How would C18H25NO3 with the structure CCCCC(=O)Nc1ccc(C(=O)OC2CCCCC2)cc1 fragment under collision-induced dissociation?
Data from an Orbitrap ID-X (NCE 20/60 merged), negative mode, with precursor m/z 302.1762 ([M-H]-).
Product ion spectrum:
302.176|1.000 92.050|0.318[C6H6N-] 176.107|0.311[C11H14NO-] 220.097|0.149[C12H14NO3-] 175.099|0.102[C11H13NO-] 136.040|0.049[C7H6NO2-] 135.032|0.046[C7H5NO2-] 83.050|0.031[C5H7O-] 122.024|0.026 123.032|0.024 91.042|0.021[C6H5N-]
